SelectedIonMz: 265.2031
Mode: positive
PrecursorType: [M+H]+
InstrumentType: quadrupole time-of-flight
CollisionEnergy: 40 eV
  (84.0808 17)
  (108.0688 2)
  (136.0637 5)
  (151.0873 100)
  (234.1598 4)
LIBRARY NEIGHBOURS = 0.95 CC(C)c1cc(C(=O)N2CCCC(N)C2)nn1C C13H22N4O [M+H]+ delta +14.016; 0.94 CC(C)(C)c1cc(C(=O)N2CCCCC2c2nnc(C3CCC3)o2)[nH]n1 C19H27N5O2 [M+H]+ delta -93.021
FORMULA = C14H24N4O
PRECURSOR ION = C14H25N4O+
DIAGNOSTIC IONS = 84.0808 = tetrahydropyridinium (piperidine type)
SMILES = CNC1CCCN(C(=O)c2cc(C(C)C)n(C)n2)C1
